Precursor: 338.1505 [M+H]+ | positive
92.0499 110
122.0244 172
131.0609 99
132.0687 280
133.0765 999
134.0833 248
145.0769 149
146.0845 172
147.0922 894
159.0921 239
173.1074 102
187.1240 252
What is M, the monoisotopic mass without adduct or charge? 337.1426
What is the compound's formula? C19H19N3O3
What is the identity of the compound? 6-[4-(cyclopropylmethyl)-1,2,3,4-tetrahydroquinoxaline-1-carbonyl]pyridine-3-carboxylic acid
Write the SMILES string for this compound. O=C(O)c1ccc(C(=O)N2CCN(CC3CC3)c3ccccc32)nc1
Instrument: Bruker timsTOF Pro 2
CE: 60 eV
CCS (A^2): 182.3
